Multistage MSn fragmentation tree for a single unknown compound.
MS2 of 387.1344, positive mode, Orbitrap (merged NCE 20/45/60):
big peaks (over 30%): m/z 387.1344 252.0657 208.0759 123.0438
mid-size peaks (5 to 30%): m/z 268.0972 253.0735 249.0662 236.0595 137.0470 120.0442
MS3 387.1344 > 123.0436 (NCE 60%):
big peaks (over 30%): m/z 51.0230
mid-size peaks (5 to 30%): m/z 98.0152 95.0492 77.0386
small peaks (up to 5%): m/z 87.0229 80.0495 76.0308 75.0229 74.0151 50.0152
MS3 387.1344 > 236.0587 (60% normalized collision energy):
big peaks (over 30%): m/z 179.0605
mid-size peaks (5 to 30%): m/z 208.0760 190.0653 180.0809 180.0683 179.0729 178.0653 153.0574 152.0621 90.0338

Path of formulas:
C23H19N2O4+ -(C9H11O2)-> C14H8N2O2+
1. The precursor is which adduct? [M+H]+
2. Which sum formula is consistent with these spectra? C23H18N2O4
3. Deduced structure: COc1ccccc1-n1c(C=Cc2ccc(O)c(O)c2)nc2ccccc2c1=O
